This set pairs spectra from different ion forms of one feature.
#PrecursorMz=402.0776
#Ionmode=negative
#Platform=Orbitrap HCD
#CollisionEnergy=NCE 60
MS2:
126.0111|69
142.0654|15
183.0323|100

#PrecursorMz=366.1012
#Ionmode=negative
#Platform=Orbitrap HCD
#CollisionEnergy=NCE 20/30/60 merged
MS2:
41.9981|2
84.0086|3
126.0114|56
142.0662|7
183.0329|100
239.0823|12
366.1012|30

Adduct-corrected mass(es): 367.1082 from 402.0776 as [M+Cl]-, 367.1085 from 366.1012 as [M-H]-.
- From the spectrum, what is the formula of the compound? C20H18ClN3O2
- Assign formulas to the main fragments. from the [M+Cl]- precursor, 183.0323 C8H8ClN2O-; 126.0111 C6H5ClN-
- Assigned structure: Clc1ccc(NC(=O)CNC(=O)CCc2ccc3ccccc3n2)cc1
